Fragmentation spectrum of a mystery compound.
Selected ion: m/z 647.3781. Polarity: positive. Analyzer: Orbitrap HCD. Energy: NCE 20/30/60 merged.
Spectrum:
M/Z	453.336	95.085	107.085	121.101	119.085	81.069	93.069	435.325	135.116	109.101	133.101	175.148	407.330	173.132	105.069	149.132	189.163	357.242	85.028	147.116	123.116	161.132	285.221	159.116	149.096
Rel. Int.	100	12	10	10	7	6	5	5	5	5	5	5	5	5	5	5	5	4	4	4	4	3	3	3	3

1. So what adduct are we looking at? [M+H]+
2. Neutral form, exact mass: 646.3717
3. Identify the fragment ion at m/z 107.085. C8H11+
4. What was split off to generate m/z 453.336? C6H10O7
5. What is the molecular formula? C36H54O10
6. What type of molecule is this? Lipids and lipid-like molecules / Prenol lipids
7. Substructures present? carboxylic acid, ketone, alcohol, glycoside
8. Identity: Monoglucuronylglycyrrhetinic acid
9. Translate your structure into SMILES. CC1(C(=O)O)CCC2(C)CCC3(C)C(=CC(=O)C4C5(C)CCC(OC6OC(C(=O)O)C(O)C(O)C6O)C(C)(C)C5CCC43C)C2C1
10. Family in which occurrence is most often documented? Fabaceae
